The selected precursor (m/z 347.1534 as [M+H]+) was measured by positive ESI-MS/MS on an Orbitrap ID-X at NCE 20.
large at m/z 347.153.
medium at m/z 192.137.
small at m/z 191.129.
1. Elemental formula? C17H22N4O2S
2. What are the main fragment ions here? 192.137 C10H16N4+
3. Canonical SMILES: Cc1ccc(S(=O)(=O)Nc2c(C)nc(N3CCCC3)nc2C)cc1
